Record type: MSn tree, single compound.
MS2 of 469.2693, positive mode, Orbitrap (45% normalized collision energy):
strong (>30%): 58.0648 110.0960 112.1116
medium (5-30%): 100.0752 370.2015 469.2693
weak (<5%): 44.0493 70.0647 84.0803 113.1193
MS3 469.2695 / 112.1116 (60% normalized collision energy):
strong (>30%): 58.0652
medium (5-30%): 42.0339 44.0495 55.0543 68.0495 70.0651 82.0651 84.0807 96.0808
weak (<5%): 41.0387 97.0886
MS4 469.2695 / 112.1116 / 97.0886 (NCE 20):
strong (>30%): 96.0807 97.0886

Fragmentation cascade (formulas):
C27H37N2O5+, minus C20H23NO5 gives C7H14N+, minus CH3 gives C6H11N+
Adduct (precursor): [M+H]+. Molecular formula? C27H36N2O5. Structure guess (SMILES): CCC(=O)N1CCOc2c(cc(-c3ccc(OC)c(OC)c3)cc2OCC2CCCN(C)C2)C1. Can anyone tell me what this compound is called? I-CBP112.
